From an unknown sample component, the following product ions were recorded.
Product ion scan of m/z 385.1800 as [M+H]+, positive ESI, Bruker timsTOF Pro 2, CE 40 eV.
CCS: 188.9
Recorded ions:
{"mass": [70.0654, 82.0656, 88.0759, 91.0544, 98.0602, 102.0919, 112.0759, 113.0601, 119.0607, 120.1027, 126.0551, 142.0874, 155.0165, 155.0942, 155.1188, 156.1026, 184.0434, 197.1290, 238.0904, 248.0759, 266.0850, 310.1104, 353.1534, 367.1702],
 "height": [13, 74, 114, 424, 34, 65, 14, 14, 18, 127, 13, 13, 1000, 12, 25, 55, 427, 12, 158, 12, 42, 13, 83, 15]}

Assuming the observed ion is [M+H]+, M is 385.1800 - 1.0073 = 384.1727 Da.
Elemental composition C18H28N2O5S (+2.2 ppm, RDBE 6), picked from 87 formulas within 10 ppm.
Observed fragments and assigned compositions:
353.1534 C17H25N2O4S+, loss of methanol (CH4O)
238.0904 C12H16NO2S+, loss of C6H13NO3
184.0434 C8H10NO2S+, loss of C10H19NO3
155.0165 C7H7O2S+, loss of C11H22N2O3
120.1027 C5H14NO2+, loss of C13H15NO3S
102.0919 C5H12NO+, loss of C13H17NO4S
91.0544 C7H7+, loss of C11H22N2O5S
88.0759 C4H10NO+, loss of C14H19NO4S
82.0656 C5H8N+, loss of C13H21NO5S
Explained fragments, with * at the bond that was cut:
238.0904 *C1CCN(S(=O)(=O)c2ccc(C)cc2)CC1
155.0165 *S(=O)(=O)c1ccc(C)cc1
120.1027 *N(CCO)CCOC
102.0919 *CCN(*)CCOC
The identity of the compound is COCCN(CCO)C(=O)C1CCN(S(=O)(=O)c2ccc(C)cc2)CC1, formula C18H28N2O5S.
